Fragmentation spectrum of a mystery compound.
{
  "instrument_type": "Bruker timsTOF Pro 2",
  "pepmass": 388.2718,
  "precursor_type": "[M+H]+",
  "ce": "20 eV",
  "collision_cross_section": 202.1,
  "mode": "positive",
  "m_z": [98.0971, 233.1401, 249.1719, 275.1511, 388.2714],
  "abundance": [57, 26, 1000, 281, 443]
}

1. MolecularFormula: C21H33N5O2
2. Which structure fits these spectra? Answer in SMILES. CC(=O)N(Cc1cncnc1)C1CCCN(C(=O)NC2CCC(C)CC2)CC1
